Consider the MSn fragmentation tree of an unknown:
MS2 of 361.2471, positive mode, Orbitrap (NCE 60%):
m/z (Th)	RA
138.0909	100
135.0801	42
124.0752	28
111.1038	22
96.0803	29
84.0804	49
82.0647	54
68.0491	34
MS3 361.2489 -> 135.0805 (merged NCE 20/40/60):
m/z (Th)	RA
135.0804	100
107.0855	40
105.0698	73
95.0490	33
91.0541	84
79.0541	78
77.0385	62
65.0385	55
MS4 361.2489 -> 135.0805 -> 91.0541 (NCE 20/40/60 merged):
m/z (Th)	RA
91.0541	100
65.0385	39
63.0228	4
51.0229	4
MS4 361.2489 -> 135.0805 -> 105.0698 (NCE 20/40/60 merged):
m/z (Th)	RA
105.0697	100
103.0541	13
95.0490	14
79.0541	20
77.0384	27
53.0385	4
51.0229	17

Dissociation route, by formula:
C21H33N2O3+ -(C12H22N2O2)-> C9H11O+ -(C2H4O)-> C7H7+
C21H33N2O3+ -(C12H22N2O2)-> C9H11O+ -(CH2O)-> C8H9+
- So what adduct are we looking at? [M+H]+
- Which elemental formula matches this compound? C21H32N2O3
- What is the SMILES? Cc1cc(C)cc(OCC(=O)N2CCCCC2CCN2CCOCC2)c1
